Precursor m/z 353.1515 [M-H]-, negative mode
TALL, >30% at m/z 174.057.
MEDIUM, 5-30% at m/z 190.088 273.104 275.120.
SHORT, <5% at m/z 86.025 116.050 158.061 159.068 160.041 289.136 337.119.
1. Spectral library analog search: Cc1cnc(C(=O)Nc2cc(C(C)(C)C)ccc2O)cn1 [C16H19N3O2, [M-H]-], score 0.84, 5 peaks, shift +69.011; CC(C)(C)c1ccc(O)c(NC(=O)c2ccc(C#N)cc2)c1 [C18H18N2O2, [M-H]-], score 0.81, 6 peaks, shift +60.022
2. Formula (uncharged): C20H22N2O4
3. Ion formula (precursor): C20H21N2O4-
4. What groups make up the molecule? amide, phenol, carbamate, benzene ring
5. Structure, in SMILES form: CC(C)(C)c1ccc(O)c(NC(=O)c2cccc(N3CCOC3=O)c2)c1
6. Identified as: N-(5-tert-butyl-2-hydroxyphenyl)-3-(2-oxo-1,3-oxazolidin-3-yl)benzamide
7. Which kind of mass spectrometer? Bruker timsTOF Pro 2
8. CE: 60 eV
9. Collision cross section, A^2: 196.3
